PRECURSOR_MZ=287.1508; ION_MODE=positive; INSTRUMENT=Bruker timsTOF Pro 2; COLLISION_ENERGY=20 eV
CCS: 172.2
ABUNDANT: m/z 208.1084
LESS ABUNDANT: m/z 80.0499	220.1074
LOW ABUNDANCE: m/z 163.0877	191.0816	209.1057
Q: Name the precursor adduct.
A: [M+H]+
Q: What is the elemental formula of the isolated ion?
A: C15H19N4O2+
Q: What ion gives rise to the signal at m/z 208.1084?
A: C10H14N3O2+
Q: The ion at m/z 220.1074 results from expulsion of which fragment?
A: C4H5N
Q: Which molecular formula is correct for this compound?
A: C15H18N4O2
Q: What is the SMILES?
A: O=C(NCc1ccc[nH]1)c1cc(N2CCOCC2)ccn1
